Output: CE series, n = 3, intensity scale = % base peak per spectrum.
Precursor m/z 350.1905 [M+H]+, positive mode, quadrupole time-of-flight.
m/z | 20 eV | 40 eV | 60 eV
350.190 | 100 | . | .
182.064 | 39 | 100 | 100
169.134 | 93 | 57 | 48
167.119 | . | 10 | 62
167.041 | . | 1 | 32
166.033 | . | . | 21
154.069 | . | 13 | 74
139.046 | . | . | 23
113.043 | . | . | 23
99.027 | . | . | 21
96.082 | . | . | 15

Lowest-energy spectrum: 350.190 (C18H28N3O2S+) on top. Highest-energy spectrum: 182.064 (C9H12NOS+) on top.
Question: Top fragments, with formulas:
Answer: 182.064 C9H12NOS+; 169.134 C9H17N2O+; 167.119 C9H15N2O+; 167.041 C8H9NOS+; 166.033 C8H8NOS+; 154.069 C8H12NS+; 139.046 C7H9NS+; 96.082 C6H10N+
Question: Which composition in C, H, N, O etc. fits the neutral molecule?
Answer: C18H27N3O2S
Question: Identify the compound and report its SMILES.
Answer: Cc1sc(CC(=O)N2CCC3(CCN(C)C3=O)CC2)nc1C(C)C
Question: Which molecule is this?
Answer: 2-methyl-8-{2-[5-methyl-4-(propan-2-yl)-1,3-thiazol-2-yl]acetyl}-2,8-diazaspiro[4.5]decan-1-one
